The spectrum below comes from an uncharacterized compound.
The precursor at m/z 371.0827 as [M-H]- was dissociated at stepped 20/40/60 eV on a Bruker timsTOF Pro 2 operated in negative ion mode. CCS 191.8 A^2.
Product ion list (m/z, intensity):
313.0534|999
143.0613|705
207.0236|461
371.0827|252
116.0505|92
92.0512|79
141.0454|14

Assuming [M-H]-, subtracting the adduct gives 371.0827 + 1.0073 = 372.0900 Da for the neutral.
149 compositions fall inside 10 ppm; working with C17H16N4O4S (+2.0 ppm; RDBE 12).
Explaining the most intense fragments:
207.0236 C9H7N2O2S-, loss of C8H8N2O2
143.0613 C9H7N2-, loss of C8H8N2O4S
92.0512 C6H6N-, loss of C11H9N3O4S
Bond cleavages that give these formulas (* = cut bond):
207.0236 *S(=O)(=O)c1cnn(-c2ccccc2)c1
143.0613 *c1cnn(-c2ccccc2)c1
92.0512 *Nc1ccc(*)cc1
The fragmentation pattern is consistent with NC(=O)COc1ccc(NS(=O)(=O)c2cnn(-c3ccccc3)c2)cc1, formula C17H16N4O4S.
